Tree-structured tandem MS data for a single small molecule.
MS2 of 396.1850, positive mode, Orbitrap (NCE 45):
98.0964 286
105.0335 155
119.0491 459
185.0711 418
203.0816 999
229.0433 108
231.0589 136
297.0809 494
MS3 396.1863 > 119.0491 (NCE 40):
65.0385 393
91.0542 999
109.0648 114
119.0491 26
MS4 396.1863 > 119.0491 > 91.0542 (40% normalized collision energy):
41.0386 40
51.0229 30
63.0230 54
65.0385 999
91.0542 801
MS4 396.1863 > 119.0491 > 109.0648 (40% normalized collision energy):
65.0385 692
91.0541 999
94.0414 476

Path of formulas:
C21H26N5OS+ -(C13H19N5S)-> C8H7O+ -(CO)-> C7H7+
adduct: [M+H]+
formula: C21H25N5OS
smiles: CC1CCCN(Cc2csc(NC(=O)c3cccc(Cn4ccnc4)c3)n2)C1
